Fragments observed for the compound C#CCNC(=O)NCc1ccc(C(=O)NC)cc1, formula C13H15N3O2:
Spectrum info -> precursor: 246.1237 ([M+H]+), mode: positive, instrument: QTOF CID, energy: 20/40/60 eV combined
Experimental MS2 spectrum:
77.039 / 8 [C6H5+]
89.039 / 12 [C7H5+]
90.046 / 12 [C7H6+]
91.054 / 15 [C7H7+]
107.049 / 5 [C7H7O+]
119.073 / 4 [C8H9N+]
120.081 / 100 [C8H10N+]
136.076 / 5 [C8H10NO+]
148.076 / 57 [C9H10NO+]
160.040 / 8 [C9H6NO2+]
191.082 / 28 [C10H11N2O2+]
215.082 / 6 [C12H11N2O2+]
Ion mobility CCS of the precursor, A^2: 163.2
